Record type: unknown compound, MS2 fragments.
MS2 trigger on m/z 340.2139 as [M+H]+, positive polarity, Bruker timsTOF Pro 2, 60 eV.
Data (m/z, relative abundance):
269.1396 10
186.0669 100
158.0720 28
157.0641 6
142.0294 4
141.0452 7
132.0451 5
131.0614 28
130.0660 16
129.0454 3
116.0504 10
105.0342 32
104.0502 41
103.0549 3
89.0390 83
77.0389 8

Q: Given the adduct [M+H]+, what is the neutral mass? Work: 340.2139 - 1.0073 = 339.2066 Da.
Mass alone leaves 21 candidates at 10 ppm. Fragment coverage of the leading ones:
C16H26FN5O2 -1.3 ppm, 59%
C19H25N5O +2.1 ppm, 97%
C17H30N3O2P -2.8 ppm, 59%
C16H29N5OS -7.8 ppm, 59%
Taking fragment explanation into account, C19H25N5O ranks highest (+2.1 ppm; RDBE 10).
My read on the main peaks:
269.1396 C15H17N4O+, loss of pyrrolidine (C4H9N)
186.0669 C10H8N3O+, loss of C9H18N2
158.0720 C9H8N3+, loss of C10H18N2O
130.0660 C9H8N+, loss of C10H18N4O
105.0342 C7H5O+, loss of C12H21N5; benzoyl
104.0502 C7H6N+, loss of C12H20N4O
89.0390 C7H5+, loss of C12H21N5O
Which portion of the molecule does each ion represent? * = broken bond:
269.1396 *CC1CCCN1C(=O)c1ccc(Cn2cncn2)cc1
186.0669 *C(=O)c1ccc(Cn2cncn2)cc1
158.0720 *c1ccc(Cn2cncn2)cc1
105.0342 *C(=O)c1ccc(*)cc1
Record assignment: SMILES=O=C(c1ccc(Cn2cncn2)cc1)N1CCCC1CN1CCCC1; formula=C19H25N5O
Stereo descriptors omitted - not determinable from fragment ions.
